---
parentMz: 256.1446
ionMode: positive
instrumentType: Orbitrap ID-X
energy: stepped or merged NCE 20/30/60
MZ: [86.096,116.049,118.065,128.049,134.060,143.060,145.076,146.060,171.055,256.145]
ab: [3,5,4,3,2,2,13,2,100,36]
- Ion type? [M+H]+
- Monoisotopic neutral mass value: 255.1372
- Which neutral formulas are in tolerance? C7H19ClFN7 (-0.5 ppm), C15H17N3O (+0.6 ppm), C7H21N5O3S (+3.2 ppm), C12H18FN3O2 (-3.8 ppm)
- what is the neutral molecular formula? C15H17N3O
- Fragment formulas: 171.055 C10H7N2O+; 145.076 C9H9N2+; 128.049 C9H6N+
- Detected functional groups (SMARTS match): urea, benzene ring, pyridine
- Connectivity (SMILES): O=C(Nc1cnc2ccccc2c1)NC1CCCC1
